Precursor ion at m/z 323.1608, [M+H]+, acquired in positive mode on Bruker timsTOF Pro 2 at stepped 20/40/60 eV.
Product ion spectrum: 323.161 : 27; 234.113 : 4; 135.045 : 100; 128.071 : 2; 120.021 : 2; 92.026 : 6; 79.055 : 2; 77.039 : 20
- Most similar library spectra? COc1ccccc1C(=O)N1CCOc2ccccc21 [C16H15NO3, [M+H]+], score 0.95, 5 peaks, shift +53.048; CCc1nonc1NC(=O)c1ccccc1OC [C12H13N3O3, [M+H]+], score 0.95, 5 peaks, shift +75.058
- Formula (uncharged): C16H22N2O5
- Any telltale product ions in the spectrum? 135.045 = methylenedioxybenzyl or methoxybenzoyl, 77.039 = phenyl
- RDB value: 7
- Translate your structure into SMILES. COc1ccccc1C(=O)N1CCOC(CN(C)CC(=O)O)C1
